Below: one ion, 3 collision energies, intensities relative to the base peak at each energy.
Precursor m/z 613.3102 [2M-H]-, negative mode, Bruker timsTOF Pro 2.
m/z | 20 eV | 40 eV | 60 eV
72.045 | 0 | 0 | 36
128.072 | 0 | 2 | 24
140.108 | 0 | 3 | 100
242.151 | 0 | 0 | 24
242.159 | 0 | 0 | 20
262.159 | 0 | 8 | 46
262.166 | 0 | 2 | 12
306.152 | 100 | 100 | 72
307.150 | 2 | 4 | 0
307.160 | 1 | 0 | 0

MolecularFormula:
C17H22FNO3
Compound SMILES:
CC(CCc1ccccc1F)C(=O)N1CCCC(C(=O)O)C1
